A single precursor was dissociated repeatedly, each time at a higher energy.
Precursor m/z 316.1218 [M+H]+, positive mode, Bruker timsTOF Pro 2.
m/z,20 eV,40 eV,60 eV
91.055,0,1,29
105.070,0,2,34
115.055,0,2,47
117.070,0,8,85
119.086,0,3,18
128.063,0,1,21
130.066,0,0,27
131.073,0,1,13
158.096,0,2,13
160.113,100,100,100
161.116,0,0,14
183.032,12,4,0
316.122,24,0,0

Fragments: 183.032 C8H8ClN2O+; 160.113 C11H14N+; 158.096 C11H12N+; 130.066 C9H8N+; 128.063 C10H8+; 119.086 C9H11+; 117.070 C9H9+; 115.055 C9H7+
Formula: C17H18ClN3O
Smiles: CC(C(=O)Nc1ccc(Cl)cn1)N1CCc2ccccc2C1
